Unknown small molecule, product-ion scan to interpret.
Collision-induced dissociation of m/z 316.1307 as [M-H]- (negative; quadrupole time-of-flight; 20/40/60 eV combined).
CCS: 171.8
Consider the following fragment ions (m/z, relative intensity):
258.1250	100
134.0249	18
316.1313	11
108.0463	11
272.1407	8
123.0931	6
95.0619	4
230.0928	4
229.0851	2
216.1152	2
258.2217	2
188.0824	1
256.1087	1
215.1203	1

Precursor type [M-H]-; M(neutral) = 316.1307 + 1.0073 = 317.1380 Da.
41 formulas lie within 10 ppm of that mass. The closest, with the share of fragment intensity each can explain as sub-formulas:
C16H19N3O4 +1.3 ppm, 99%
C11H20ClN7O2 +4.0 ppm, 97%
C10H20N7O3P +4.6 ppm, 98%
C9H16FN9O3 +6.2 ppm, 99%
Fragment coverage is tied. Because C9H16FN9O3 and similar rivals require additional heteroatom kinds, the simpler C16H19N3O4 is chosen (+1.3 ppm; RDBE 9).
Annotated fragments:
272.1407 C15H18N3O2-, loss of carbon dioxide (CO2)
258.1250 C14H16N3O2-, loss of C2H2O2
230.0928 C12H12N3O2-, loss of C4H6O2
134.0249 C7H4NO2-, loss of C9H14N2O2
123.0931 C7H11N2-, loss of C9H7NO4
108.0463 C6H6NO-, loss of C10H12N2O3
95.0619 C5H7N2-, loss of C11H11NO4
Substructures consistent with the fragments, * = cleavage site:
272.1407 *COc1cccc(NC(=O)c2c(C)nn(CC)c2C)c1
258.1250 *Oc1cccc(NC(=O)c2c(C)nn(CC)c2C)c1
230.0928 *Oc1cccc(NC(=O)c2c(C)nn(*)c2C)c1
134.0249 *Oc1cccc(NC(*)=O)c1
Structure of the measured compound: 2-[3-(1-ethyl-3,5-dimethyl-1H-pyrazole-4-amido)phenoxy]acetic acid, C16H19N3O4, CCn1nc(C)c(C(=O)Nc2cccc(OCC(=O)O)c2)c1C.
